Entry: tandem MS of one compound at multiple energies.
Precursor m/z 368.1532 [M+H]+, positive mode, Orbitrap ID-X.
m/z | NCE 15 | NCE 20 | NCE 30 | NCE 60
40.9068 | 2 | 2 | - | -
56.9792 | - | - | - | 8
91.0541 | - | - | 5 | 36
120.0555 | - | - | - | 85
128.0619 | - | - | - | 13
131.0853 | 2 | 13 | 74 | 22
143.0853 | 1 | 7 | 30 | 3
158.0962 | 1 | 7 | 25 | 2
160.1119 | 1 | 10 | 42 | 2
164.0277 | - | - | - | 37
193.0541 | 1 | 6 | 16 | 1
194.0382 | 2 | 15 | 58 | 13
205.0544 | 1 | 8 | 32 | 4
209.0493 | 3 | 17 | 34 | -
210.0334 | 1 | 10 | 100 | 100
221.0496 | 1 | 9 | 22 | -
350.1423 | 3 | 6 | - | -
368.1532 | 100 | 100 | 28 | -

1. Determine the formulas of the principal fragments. 221.0496 C9H9N4OS+, 209.0493 C8H9N4OS+, 205.0544 C9H9N4S+, 194.0382 C8H8N3OS+, 193.0541 C8H9N4S+, 164.0277 C7H6N3S+, 160.1119 C11H14N+, 158.0962 C11H12N+
2. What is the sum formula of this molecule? C19H21N5OS
3. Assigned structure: c1ccccc1C1CN(C(=O)c2csc(-c3cnn(C)c3)n2)CC1CN
